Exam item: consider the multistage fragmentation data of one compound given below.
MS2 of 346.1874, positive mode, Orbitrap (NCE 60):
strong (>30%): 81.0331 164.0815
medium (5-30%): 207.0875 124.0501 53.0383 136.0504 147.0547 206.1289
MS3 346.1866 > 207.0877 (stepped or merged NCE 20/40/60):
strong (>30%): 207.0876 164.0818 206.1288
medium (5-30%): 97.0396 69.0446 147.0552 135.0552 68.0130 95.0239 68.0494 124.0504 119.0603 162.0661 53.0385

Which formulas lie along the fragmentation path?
C17H24N5O3+ -(C8H13NO)-> C9H11N4O2+
1. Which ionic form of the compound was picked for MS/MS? [M+H]+
2. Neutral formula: C17H23N5O3
3. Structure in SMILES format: c1ccoc1CNC(=O)NC1CCN(c2nccnc2OCCC)C1
4. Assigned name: 1-[(FURAN-2-YL)METHYL]-3-[1-(3-PROPOXYPYRAZIN-2-YL)PYRROLIDIN-3-YL]UREA
